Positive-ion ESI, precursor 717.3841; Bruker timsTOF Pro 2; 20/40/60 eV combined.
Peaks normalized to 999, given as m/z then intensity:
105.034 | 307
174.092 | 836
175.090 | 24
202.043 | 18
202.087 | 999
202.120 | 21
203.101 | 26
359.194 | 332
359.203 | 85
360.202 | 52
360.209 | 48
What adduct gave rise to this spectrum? [2M+H]+
Suggest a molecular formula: C20H26N2O4
Elemental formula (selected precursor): C40H53N4O8+
Identify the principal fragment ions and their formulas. 202.087 C12H12NO2+, 174.092 C11H12NO+, 105.034 C7H5O+
Substructure-indicative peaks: 105.034 = benzoyl
Q: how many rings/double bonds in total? 9
Structure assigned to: 4-(1-benzoylpyrrolidine-2-carbonyl)-1,9-dioxa-4-azaspiro[5.5]undecane
Propose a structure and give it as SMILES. O=C(C1CCCN1C(=O)c1ccccc1)N1CCOC2(CCOCC2)C1
